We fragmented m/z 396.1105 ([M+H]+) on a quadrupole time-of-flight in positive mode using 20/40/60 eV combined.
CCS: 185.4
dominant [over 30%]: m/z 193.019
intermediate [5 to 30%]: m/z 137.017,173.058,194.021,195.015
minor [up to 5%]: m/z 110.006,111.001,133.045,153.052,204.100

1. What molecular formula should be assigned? C17H16F3N5OS
2. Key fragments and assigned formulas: 204.100 C10H13F3N+, 193.019 C7H5N4OS+, 173.058 C9H8F3+
3. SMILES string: CC(c1cccc(C(F)(F)F)c1)N(C)C(=O)Nc1c[nH]nc1-c1nccs1
4. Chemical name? 1-methyl-3-[3-(1,3-thiazol-2-yl)-1H-pyrazol-4-yl]-1-{1-[3-(trifluoromethyl)phenyl]ethyl}urea
